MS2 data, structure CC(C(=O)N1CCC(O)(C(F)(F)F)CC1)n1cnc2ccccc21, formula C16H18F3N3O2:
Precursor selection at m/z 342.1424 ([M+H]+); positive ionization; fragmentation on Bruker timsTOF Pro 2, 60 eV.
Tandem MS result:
80.050 6
103.036 7
115.036 7
119.061 21
130.047 13
132.063 12
145.076 8
150.053 81
152.069 11
168.064 12
178.085 14
196.095 100
CCS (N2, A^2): 177.4
